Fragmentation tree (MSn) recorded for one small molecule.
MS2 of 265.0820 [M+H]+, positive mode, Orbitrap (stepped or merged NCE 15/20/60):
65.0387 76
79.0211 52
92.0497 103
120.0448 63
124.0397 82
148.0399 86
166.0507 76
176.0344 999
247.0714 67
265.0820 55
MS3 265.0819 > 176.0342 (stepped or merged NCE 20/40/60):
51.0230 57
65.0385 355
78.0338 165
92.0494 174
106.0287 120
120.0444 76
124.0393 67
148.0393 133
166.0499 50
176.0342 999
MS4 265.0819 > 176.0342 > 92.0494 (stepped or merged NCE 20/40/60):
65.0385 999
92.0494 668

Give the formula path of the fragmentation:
C12H13N2O5+ -(C3H7NO2)-> C9H6NO3+ -(C3O3)-> C6H6N+
{"formula": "C12H12N2O5", "smiles": "O=C(O)CCNC(=O)c1ccc2c(c1)OCC(=O)N2"}
